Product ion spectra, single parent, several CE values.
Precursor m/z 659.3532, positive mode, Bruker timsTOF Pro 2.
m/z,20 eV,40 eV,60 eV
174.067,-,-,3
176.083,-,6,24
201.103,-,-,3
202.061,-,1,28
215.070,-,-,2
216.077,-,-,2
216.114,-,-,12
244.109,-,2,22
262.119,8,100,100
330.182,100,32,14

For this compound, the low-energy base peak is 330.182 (C18H24N3O3+) and the high-energy base peak is 262.119 (C13H16N3O3+).
ADDUCT	[2M+H]+
FRAGMENTS	330.182 C18H24N3O3+, 262.119 C13H16N3O3+, 244.109 C13H14N3O2+, 216.114 C12H14N3O+, 202.061 C10H8N3O2+, 176.083 C9H10N3O+
FORMULA	C18H23N3O3
SMILES	CCC(OC1CCCC1)C(=O)Nc1cccc(-c2nnc(C)o2)c1
